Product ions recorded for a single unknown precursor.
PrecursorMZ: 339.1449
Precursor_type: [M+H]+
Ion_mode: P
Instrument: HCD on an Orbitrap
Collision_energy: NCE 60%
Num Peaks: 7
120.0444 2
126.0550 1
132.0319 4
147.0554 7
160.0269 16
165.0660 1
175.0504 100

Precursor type [M+H]+; M(neutral) = 339.1449 - 1.0073 = 338.1376 Da.
We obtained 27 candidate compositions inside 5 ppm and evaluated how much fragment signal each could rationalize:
C18H18N4O3 -0.8 ppm, 100%
C12H19N8O2P +2.3 ppm, 100%
C11H15FN10O2 +3.8 ppm, 100%
C15H19FN4O4 -4.2 ppm, 100%
Tie-break: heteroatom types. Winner C18H18N4O3 (-0.8 ppm, RDBE 12); runner-up C12H19N8O2P needs more element kinds.
Proposed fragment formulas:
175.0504 C9H7N2O2+, loss of C9H12N2O
160.0269 C8H4N2O2+, loss of C10H15N2O
147.0554 C8H7N2O+, loss of C10H12N2O2
132.0319 C7H4N2O+, loss of C11H15N2O2
These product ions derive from COc1ccn2ncc(C(=O)NC(Cc3ccccc3)C(N)=O)c2c1, molecular formula C18H18N4O3.
